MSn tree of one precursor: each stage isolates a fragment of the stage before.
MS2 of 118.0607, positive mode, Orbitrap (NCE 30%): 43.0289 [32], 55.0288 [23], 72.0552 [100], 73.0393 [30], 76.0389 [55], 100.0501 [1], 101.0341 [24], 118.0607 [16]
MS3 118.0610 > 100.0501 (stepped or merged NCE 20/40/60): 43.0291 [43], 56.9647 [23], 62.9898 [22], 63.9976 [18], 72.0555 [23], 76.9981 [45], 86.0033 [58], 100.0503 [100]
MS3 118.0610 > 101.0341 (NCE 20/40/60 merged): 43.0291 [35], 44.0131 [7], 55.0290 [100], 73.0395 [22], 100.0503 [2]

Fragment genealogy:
C3H8N3O2+ -(H2O)-> C3H6N3O+
C3H8N3O2+ -(H3N)-> C3H5N2O2+
- Ion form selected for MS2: [M+H]+
- Molecular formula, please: C3H7N3O2
- What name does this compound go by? glycocyamine
- SMILES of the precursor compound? C(N=C(N)N)C(=O)O
